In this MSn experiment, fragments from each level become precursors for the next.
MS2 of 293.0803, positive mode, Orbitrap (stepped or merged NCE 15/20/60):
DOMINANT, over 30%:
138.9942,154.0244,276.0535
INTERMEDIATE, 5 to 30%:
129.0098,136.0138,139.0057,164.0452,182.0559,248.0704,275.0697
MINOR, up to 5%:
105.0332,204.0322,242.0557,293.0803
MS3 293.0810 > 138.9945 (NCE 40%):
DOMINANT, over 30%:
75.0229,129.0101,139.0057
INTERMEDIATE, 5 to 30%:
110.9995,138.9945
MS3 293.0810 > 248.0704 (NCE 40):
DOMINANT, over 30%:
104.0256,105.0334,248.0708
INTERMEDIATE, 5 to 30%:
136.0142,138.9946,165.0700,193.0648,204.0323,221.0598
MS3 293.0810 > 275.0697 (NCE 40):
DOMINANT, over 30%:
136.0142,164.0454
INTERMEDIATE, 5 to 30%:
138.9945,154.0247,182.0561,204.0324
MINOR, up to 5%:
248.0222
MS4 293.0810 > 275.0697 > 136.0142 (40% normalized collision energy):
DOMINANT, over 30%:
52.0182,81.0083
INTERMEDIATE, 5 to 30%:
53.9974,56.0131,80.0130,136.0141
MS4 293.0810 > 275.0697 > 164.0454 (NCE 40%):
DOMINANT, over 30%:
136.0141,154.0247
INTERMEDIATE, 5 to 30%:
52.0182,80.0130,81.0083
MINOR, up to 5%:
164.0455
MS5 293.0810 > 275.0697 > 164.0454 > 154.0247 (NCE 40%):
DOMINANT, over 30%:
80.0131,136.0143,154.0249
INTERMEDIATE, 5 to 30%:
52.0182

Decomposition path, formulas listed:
C13H14ClN4O2+ -(C6H10N4O)-> C7H4ClO+
C13H14ClN4O2+ -(HN2O)-> C13H13ClN2O+
C13H14ClN4O2+ -(H2O)-> C13H12ClN4O+
ADDUCT	[M+H]+
FORMULA	C13H13ClN4O2
SMILES	CCn1cc(NC(=O)c2ccc(Cl)cc2)c(C(N)=O)n1
